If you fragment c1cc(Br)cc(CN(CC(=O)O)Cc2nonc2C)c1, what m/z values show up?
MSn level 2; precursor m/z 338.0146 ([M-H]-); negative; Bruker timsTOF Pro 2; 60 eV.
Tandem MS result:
Product m/z | INTENSITY
---: | ---:
78.9193 | 100
83.0260 | 6
92.0254 | 5
Ion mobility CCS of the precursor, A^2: 171.1
